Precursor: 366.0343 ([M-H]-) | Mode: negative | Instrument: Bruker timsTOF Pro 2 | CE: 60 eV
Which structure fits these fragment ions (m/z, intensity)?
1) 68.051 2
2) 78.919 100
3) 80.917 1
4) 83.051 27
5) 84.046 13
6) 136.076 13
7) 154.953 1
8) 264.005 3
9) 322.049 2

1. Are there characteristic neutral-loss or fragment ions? 78.919 = bromide
2. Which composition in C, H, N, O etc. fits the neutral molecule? C16H18BrNO4
3. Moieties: carboxylic acid, amide, benzene ring, aryl bromide
4. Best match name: 2-{[4-(4-bromophenyl)oxan-4-yl]carbamoyl}cyclopropane-1-carboxylic acid
5. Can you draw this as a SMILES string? O=C(O)C1CC1C(=O)NC1(c2ccc(Br)cc2)CCOCC1
